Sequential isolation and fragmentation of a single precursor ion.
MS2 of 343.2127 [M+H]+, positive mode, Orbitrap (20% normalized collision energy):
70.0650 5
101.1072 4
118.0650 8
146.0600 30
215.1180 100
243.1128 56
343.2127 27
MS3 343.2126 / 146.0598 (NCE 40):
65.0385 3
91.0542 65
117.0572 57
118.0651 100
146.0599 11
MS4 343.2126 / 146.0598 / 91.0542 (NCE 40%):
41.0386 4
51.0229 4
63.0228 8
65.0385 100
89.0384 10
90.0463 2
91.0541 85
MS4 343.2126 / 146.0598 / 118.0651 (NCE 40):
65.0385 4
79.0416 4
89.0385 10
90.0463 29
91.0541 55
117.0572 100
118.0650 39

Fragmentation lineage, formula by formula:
C19H27N4O2+, minus C10H19N3O gives C9H8NO+, minus C2HNO gives C7H7+
C19H27N4O2+, minus C10H19N3O gives C9H8NO+, minus CO gives C8H8N+
Q: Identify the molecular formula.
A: C19H26N4O2
Q: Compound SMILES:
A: c1cnccc1C1CC1C(=O)N1CCCC1C(=O)N1CCN(C)CC1
